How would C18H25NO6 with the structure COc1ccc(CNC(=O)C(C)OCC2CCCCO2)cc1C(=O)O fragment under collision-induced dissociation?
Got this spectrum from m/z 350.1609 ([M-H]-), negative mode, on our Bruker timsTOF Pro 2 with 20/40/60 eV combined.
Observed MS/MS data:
mz,intensity
186.114,100
119.050,78
276.161,38
306.171,34
350.162,26
208.098,15
178.088,14
88.041,12
CCS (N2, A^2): 184.8
